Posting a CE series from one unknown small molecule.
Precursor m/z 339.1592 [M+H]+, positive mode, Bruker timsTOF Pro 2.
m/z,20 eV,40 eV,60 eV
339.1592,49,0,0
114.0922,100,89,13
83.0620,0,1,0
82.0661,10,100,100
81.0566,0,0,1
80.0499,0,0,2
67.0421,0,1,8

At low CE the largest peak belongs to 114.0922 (C6H12NO+); by high CE, 82.0661 (C5H8N+) is largest.
Exercise: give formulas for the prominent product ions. 114.0922 C6H12NO+; 82.0661 C5H8N+. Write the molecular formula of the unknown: C16H23ClN4O2. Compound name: 1-(3-chloropyridin-2-yl)-4-[(2S,4S)-4-methoxy-1-methylpyrrolidine-2-carbonyl]piperazine. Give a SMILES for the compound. COC1CC(C(=O)N2CCN(c3ncccc3Cl)CC2)N(C)C1.
